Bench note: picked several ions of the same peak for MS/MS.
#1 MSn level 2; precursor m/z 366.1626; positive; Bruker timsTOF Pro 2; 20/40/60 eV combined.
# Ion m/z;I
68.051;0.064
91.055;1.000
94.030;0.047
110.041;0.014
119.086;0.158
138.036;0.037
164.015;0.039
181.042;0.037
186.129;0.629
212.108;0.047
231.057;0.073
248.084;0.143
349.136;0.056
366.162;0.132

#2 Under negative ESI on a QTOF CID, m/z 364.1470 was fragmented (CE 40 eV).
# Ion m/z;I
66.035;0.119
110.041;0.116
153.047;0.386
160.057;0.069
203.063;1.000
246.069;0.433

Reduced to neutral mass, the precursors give 365.1553 from 366.1626 as [M+H]+, 365.1543 from 364.1470 as [M-H]-.
{"formula": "C21H20FN3O2", "fragments": "from the [M-H]- precursor, 246.069 C12H9FN3O2-; 203.063 C11H8FN2O-; 153.047 C7H6FN2O-; 110.041 C6H5FN-; 66.035 C4H4N-", "smiles": "CC(Cc1ccccc1)n1cccc1C(=O)Nc1ccc(F)c(C(N)=O)c1"}
